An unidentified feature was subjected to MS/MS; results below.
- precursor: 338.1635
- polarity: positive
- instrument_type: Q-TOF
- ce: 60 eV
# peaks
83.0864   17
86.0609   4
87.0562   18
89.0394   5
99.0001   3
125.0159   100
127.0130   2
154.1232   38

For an [M+H]+ ion, the uncharged species has mass 338.1635 - 1.0073 = 337.1562 Da.
38 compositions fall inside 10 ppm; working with C17H24ClN3O2 (+1.5 ppm; RDBE 7).
Fragment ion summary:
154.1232 C9H16NO+, loss of C8H9ClN2O
125.0159 C7H6Cl+, loss of C10H19N3O2; chlorobenzyl
89.0394 C7H5+, loss of C10H20ClN3O2
87.0562 C3H7N2O+, loss of C14H18ClNO
86.0609 C4H8NO+, loss of C13H17ClN2O
83.0864 C6H11+, loss of C11H14ClN3O2
Fragment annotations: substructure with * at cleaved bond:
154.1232 *CCNC(=O)CC1CCCC1
125.0159 *Cc1ccccc1Cl
89.0394 *Cc1ccccc1*
86.0609 *CCNC(=O)C*
Match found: C17H24ClN3O2 / O=C(CC1CCCC1)NCCNC(=O)NCc1ccccc1Cl
